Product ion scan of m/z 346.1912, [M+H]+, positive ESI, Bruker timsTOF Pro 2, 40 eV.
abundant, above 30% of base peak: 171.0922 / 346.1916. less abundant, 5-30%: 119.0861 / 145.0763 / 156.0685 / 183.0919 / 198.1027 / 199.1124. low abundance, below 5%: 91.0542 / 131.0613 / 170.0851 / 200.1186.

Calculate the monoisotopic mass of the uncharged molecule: 345.1841
Looking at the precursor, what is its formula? C22H24N3O+
What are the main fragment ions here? 200.1186 C12H14N3+; 199.1124 C14H15O+; 198.1027 C12H12N3+; 183.0919 C12H11N2+; 171.0922 C11H11N2+; 156.0685 C10H8N2+; 145.0763 C9H9N2+; 119.0861 C9H11+
Give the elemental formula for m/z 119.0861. C9H11+
Neutral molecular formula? C22H23N3O
Sum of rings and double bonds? 13
Groups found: amide, benzene ring, pyridine
Translate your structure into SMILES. Cc1cccc(C(C)C(=O)N2CC=C(c3c[nH]c4ncccc34)CC2)c1
